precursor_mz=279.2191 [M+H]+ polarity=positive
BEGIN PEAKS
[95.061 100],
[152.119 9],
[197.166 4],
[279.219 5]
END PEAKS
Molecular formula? C15H26N4O
Can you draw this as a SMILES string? n1ccc(CNC(C)(C)C(=O)NCC2CCCC2)n1C
Instrument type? Bruker timsTOF Pro 2
CE: 20 eV
